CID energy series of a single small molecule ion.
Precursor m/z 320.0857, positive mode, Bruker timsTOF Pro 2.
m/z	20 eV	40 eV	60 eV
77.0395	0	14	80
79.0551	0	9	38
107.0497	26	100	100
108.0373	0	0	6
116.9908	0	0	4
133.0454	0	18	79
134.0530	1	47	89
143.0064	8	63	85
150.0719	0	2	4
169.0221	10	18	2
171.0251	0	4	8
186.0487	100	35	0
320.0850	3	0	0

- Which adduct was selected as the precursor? [M+H]+
- Annotate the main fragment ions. 186.0487 C9H10ClFN+; 169.0221 C9H7ClF+; 143.0064 C7H5ClF+; 134.0530 C9H7F+; 133.0454 C9H6F+
- What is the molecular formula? C17H15ClFNO2
- Can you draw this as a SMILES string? O=C(Cc1ccccc1O)NC1CC1c1ccc(Cl)c(F)c1
